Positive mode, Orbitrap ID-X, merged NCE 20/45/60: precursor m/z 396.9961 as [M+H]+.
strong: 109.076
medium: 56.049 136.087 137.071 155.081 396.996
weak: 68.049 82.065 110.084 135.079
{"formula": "C14H13BrN4O3S", "smiles": "Brc1cc(C#N)cc(S(=O)(=O)NC(=O)Cc2cnn(C)c2C)c1"}
